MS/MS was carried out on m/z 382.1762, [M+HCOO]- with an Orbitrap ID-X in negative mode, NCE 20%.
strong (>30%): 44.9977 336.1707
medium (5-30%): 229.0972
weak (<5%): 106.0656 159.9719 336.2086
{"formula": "C20H23N3O2", "smiles": "Cc1ccc(N2CCC(NC(=O)Nc3ccccc3C)C2=O)cc1C", "name": "3-[1-(3,4-DIMETHYLPHENYL)-2-OXOPYRROLIDIN-3-YL]-1-(2-METHYLPHENYL)UREA"}
